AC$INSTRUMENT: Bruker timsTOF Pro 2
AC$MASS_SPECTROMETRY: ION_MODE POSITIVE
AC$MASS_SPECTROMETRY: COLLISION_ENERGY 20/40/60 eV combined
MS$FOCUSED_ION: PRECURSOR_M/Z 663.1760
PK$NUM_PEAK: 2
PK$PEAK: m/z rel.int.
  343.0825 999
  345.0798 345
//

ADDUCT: [2M+Na]+
FORMULA: C16H17ClN2O3
